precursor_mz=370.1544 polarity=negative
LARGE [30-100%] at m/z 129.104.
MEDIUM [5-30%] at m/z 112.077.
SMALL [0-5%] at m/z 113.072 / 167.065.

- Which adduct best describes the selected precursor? [M+HCOO]-
- Exact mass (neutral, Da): 325.1557
- Proposed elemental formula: C16H24ClN3O2
- Key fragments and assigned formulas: 129.104 C6H13N2O-; 112.077 C6H10NO-
- Output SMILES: CCCNC(=O)C(C)NC(=O)NC(CC)c1ccc(Cl)cc1
- Identify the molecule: 2-({[1-(4-chlorophenyl)propyl]carbamoyl}amino)-N-propylpropanamide
- Which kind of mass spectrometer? Bruker timsTOF Pro 2
- Which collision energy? 60 eV
- Collision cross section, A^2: 192.1
